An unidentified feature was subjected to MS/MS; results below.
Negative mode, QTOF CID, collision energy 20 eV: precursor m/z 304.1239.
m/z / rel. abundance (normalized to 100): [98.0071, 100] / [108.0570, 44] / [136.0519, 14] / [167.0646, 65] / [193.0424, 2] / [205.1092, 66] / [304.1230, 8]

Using [M-H]-, the arithmetic 304.1239 + 1.0073 gives 305.1312 Da for M.
Of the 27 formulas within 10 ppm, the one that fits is C14H19N5OS (+0.5 ppm, RDBE 8).
Candidate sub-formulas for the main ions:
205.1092 C10H13N4O-, loss of C4H5NS
167.0646 C8H11N2S-, loss of C6H7N3O
136.0519 C6H6N3O-, loss of C8H12N2S
108.0570 C5H6N3-, loss of C9H12N2OS
98.0071 C4H4NS-, loss of C10H14N4O
Pieces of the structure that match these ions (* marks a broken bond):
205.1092 *C(NC(=O)NCc1ccnn1C)C1CC1
167.0646 *NC(c1nc(C)cs1)C1CC1
136.0519 *C(=O)NCc1ccnn1C
108.0570 *NCc1ccnn1C
Verdict: Cc1csc(C(NC(=O)NCc2ccnn2C)C2CC2)n1 (formula C14H19N5OS).
